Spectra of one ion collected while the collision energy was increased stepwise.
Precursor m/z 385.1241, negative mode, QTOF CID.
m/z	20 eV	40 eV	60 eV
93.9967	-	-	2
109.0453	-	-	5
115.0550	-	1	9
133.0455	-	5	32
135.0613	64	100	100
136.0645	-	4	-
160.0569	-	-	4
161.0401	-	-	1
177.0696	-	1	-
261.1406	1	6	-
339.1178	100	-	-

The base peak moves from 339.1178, C16H20FN2O3S-, at the lowest energy to 135.0613, C9H8F-, at the highest.
By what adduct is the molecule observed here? [M+HCOO]-
Assign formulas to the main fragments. 339.1178 C16H20FN2O3S-, 135.0613 C9H8F-, 133.0455 C9H6F-
Which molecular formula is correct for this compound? C16H21FN2O3S
Give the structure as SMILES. CS(=O)(=O)N1CCCC(NC(=O)CC=Cc2cccc(F)c2)C1
